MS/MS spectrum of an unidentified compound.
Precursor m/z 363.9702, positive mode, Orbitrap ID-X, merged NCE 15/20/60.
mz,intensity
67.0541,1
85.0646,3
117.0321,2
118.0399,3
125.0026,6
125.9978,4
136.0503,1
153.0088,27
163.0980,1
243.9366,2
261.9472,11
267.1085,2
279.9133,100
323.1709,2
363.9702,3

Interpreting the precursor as [M+H]+ gives M = 363.9702 - 1.0073, i.e. 362.9629 Da.
Elemental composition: C11H11ClIN3O, -1.7 ppm, RDBE 7.
Can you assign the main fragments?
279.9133 C6H4ClIN3+, loss of C5H8O
118.0399 C6H4N3+, loss of C5H8ClIO
Structure: Clc1ccc2c(n1)c(I)nn2C1CCCCO1 (C11H11ClIN3O).
